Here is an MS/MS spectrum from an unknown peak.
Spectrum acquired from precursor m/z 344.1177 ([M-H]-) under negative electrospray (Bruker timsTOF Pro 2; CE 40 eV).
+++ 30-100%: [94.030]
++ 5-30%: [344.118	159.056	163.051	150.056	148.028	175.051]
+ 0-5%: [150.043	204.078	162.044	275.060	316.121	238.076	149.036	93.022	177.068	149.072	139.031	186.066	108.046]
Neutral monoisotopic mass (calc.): 345.1244
Elemental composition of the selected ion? C18H19ClN3O2-
Q: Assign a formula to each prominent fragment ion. 204.078 C10H10N3O2-, 175.051 C9H7N2O2-, 163.051 C8H7N2O2-, 159.056 C9H7N2O-, 150.056 C8H8NO2-, 94.030 C5H4NO-
Give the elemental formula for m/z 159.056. C9H7N2O-
Identify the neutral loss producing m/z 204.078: C8H9Cl
Neutral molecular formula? C18H20ClN3O2
double_bond_equivalents: 10
Groups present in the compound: amide, tertiary amine, benzene ring, pyridine, piperazine, aryl chloride
Resolved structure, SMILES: CC(c1ccc(Cl)cc1)N1CCN(C(=O)c2cccc(=O)[nH]2)CC1
